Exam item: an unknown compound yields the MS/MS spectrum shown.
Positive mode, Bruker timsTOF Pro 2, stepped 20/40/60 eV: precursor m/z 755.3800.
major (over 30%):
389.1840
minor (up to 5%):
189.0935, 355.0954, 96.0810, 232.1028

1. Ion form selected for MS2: [2M+Na]+
2. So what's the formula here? C22H26N2O3
3. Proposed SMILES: CN(c1ccccc1)C1CCN(C(=O)CCc2ccc3c(c2)OCO3)CC1
4. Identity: 3-(1,3-dioxaindan-5-yl)-1-{4-[methyl(phenyl)amino]piperidin-1-yl}propan-1-one
